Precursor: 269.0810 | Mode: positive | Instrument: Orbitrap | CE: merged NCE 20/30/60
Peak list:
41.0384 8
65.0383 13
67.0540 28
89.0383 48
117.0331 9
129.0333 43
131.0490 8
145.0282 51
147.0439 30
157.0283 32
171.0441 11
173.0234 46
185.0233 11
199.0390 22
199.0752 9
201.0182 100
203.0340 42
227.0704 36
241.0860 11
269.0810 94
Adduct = [M+H-H2O]+
Neutral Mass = 286.0841
Candidate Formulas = C8H16ClFN4O4 (-0.4 ppm), C16H14O5 (+0.6 ppm), C14H16F2O2S (+1.3 ppm), C9H14N6O3S (-1.8 ppm), C11H15ClN4O3 (+3.6 ppm); 19 CHNOPSFCl formulas within 5 ppm
Formula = C16H14O5
Smiles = CC1(C)OC1COc1c2occc2cc2ccc(=O)oc12
Name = Heraclenin
Reported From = Prangos uloptera, Ammi majus and others
